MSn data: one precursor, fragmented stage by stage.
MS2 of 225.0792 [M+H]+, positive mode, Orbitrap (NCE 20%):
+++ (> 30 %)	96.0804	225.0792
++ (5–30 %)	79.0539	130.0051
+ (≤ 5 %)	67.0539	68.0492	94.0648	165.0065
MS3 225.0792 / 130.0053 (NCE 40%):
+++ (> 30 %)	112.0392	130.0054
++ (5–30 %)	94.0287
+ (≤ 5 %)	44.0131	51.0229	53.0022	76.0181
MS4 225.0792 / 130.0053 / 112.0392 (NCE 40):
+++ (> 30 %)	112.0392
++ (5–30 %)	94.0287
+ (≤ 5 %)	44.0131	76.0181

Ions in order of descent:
C11H14ClN2O+, minus C6H9N gives C5H5ClNO+
{"formula": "C11H13ClN2O", "smiles": "Clc1ccc(OCC2CC3CC3N2)cn1", "name": "Ropanicant"}
